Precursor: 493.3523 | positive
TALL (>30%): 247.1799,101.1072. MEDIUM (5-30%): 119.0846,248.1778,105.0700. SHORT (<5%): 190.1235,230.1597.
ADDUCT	[2M+H]+
FORMULA	C15H22N2O
RDBE	6
SMILES	Cc1cccc(CCC(=O)N2CCNC(C)C2)c1
NAME	3-(3-methylphenyl)-1-[(3R)-3-methylpiperazin-1-yl]propan-1-one
INSTRUMENT	Bruker timsTOF Pro 2
COLLISION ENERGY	stepped 20/40/60 eV
CCS	218.4
